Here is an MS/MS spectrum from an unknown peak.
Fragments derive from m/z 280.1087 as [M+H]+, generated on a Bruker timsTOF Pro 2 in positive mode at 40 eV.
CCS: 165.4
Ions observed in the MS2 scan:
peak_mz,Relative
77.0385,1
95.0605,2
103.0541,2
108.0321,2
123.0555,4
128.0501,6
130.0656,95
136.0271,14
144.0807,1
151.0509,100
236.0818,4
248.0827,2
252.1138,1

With [M+H]+ as the ion type, we get M = 280.1087 - 1.0073 = 279.1014.
Taking C16H13N3O2 from the 25 candidates at 10 ppm (+2.3 ppm error, RDBE 12).
What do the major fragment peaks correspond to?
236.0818 C14H10N3O+, loss of C2H4O
151.0509 C7H7N2O2+, loss of C9H7N
136.0271 C6H4N2O2+, loss of C10H10N
130.0656 C9H8N+, loss of C7H6N2O2
128.0501 C9H6N+, loss of C7H8N2O2
123.0555 C6H7N2O+, loss of C10H7NO
Likely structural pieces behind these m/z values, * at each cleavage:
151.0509 *C(=O)Nc1cnccc1OC
136.0271 *Oc1ccncc1NC(*)=O
130.0656 *c1ccc2ccccc2n1
128.0501 *c1ccc2ccccc2n1
The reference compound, COc1ccncc1NC(=O)c1ccc2ccccc2n1, has the formula C16H13N3O2.
